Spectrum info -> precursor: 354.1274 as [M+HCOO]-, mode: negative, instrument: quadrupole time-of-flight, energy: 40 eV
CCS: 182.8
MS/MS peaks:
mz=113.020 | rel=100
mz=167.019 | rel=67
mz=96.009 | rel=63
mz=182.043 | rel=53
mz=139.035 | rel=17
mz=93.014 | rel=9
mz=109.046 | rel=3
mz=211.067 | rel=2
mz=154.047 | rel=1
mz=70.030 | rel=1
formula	C15H17F2N3O2
name	1-[1-(3,4-difluorophenyl)ethyl]-3-[(3-ethyl-1,2-oxazol-5-yl)methyl]urea
smiles	CCc1cc(CNC(=O)NC(C)c2ccc(F)c(F)c2)on1
